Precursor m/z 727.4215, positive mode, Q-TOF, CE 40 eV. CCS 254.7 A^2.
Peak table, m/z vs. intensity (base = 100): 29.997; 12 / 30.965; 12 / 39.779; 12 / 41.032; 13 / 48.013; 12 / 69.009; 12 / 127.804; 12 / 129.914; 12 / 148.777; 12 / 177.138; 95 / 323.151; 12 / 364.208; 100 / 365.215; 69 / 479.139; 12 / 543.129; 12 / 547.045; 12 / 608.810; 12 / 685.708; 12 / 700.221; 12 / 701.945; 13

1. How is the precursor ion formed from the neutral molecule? [2M+H]+
2. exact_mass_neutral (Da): 363.2059
3. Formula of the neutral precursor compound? C21H25N5O
4. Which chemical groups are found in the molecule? amide; benzene ring; imidazole; pyrazole
5. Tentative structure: Cn1nc(C(=O)N2CC(C)(C)C2c2nccn2CC2CC2)c2ccccc21
